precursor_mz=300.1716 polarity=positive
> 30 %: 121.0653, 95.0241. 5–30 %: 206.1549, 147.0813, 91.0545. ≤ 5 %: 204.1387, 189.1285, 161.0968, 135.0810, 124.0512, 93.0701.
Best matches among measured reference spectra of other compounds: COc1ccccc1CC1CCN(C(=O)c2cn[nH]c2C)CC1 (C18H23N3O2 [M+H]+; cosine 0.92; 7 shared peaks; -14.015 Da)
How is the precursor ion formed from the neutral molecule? [M+H]+
Formulas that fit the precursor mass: C9H23ClFN7O (+2.2 ppm), C17H21N3O2 (+3.2 ppm), C9H26ClN7S (-5.2 ppm), C12H21F4N3O (+7.5 ppm); 22 CHNOPSFCl formulas within 10 ppm
Suggest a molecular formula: C17H21N3O2
Annotate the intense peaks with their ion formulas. 206.1549 C13H20NO+, 147.0813 C10H11O+, 121.0653 C8H9O+, 95.0241 C4H3N2O+, 93.0701 C7H9+, 91.0545 C7H7+
Anything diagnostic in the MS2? 91.0545 = benzyl/tropylium
Best-matching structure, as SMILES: C1C(Cc2ccccc2OC)CCCN1C(=O)c1cc[nH]n1
Instrument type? Bruker timsTOF Pro 2
Collision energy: 40 eV
CCS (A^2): 166.8
